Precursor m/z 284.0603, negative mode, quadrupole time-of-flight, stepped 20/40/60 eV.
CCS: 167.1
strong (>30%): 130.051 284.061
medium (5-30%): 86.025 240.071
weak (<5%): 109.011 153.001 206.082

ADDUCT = [M-H]-
FORMULA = C12H15NO5S
SMILES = O=C(O)CC(NC(=O)C1COCCO1)c1cccs1
NAME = 3-[(1,4-dioxan-2-yl)formamido]-3-(thiophen-2-yl)propanoic acid
